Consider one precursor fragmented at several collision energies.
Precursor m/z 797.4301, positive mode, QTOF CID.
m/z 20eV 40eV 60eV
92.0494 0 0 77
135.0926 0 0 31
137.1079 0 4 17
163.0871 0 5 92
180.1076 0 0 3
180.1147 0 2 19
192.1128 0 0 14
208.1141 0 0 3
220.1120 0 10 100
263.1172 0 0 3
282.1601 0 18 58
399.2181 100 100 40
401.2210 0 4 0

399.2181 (C25H27N4O+) dominates at low energy and 220.1120 (C16H14N+) at high energy.
adduct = [2M+H]+
formula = C25H26N4O
smiles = c1cnccc1CN(CC)C(=O)NCC(c1ccccc1)c1c[nH]c2ccccc12
